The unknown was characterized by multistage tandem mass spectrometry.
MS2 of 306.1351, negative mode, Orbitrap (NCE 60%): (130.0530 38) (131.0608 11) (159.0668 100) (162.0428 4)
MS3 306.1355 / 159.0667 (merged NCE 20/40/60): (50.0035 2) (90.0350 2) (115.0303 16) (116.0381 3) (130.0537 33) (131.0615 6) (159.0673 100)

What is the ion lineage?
C17H16N5O-, minus C9H9NO gives C8H7N4-
Question: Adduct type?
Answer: [M-H]-
Question: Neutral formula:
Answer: C17H17N5O
Question: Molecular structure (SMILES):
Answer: Cc1cc(C)cc(NC(=O)Cc2nc(-c3ccccn3)n[nH]2)c1
Question: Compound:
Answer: N~1~-(3,5-DIMETHYLPHENYL)-2-[3-(2-PYRIDYL)-1H-1,2,4-TRIAZOL-5-YL]ACETAMIDE
